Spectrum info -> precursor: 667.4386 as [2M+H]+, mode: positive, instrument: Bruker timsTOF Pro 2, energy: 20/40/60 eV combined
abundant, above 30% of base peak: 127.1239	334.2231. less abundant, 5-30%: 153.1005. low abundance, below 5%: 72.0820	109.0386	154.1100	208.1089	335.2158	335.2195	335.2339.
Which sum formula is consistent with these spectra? C17H27N5O2. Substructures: tertiary amine, urea, piperazine. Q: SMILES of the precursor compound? CC(C)C(NC(=O)N1CCN(C2CC2)CC1)c1nc(C2CC2)no1. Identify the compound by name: 4-cyclopropyl-N-[1-(3-cyclopropyl-1,2,4-oxadiazol-5-yl)-2-methylpropyl]piperazine-1-carboxamide.
